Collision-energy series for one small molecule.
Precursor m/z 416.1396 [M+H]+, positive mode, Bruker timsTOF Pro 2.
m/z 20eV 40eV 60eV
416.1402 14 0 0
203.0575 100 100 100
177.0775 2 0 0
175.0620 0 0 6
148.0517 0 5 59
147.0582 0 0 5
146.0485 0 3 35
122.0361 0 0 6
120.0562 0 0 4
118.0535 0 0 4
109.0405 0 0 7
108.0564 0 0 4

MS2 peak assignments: 203.0575 C9H7N4O2+
Identify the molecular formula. C19H21N5O4S
Compound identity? N-[1-(benzenesulfonyl)butan-2-yl]-5-methyl-1-(6-oxo-1,6-dihydropyridazin-3-yl)-1H-pyrazole-4-carboxamide
What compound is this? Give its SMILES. CCC(CS(=O)(=O)c1ccccc1)NC(=O)c1cnn(-c2ccc(=O)[nH]n2)c1C
